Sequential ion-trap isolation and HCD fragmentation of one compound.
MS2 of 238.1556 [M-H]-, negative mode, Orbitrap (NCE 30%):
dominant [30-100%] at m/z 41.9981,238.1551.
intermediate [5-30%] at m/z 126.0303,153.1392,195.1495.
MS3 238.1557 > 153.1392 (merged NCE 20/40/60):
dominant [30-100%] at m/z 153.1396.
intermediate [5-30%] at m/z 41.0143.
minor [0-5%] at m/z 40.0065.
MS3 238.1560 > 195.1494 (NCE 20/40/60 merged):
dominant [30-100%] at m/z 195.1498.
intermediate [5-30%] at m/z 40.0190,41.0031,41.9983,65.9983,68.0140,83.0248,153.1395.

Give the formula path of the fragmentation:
C12H20N3O2- -(CHNO)-> C11H19N2O-
{"formula": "C12H21N3O2", "class": "Organoheterocyclic compounds > Diazines > Pyrimidines and pyrimidine derivatives", "smiles": "CCCCCCCCNc1cc(=O)[nH]c(=O)[nH]1"}
